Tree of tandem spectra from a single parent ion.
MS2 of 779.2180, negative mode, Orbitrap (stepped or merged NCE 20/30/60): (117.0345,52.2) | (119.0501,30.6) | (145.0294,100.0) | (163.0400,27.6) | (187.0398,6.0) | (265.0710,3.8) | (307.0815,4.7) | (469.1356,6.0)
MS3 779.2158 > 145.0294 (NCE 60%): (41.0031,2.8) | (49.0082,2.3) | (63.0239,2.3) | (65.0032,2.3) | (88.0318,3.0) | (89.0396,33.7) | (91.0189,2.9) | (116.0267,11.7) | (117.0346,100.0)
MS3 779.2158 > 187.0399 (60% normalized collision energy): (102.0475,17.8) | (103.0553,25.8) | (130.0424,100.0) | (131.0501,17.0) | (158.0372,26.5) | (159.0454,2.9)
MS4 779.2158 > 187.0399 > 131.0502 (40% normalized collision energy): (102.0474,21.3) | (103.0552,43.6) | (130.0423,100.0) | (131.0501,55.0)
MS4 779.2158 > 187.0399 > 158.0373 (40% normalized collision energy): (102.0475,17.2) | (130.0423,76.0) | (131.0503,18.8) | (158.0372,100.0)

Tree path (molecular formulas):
C39H39O17- -(C30H34O15)-> C9H5O2-
C39H39O17- -(C28H32O14)-> C11H7O3- -(C2O2)-> C9H7O-
C39H39O17- -(C28H32O14)-> C11H7O3- -(CHO)-> C10H6O2-
Adduct	[M-H]-
Formula	C39H40O17
Class	Hydroxycinnamic acids and derivatives
Smiles	O=C(C=Cc1ccc(O)cc1)OCC1OC(OC2(CO)OC(CO)C(OC(=O)C=Cc3ccc(O)cc3)C2O)C(OC(=O)C=Cc2ccc(O)cc2)C(O)C1O
Name	Myricadenin A
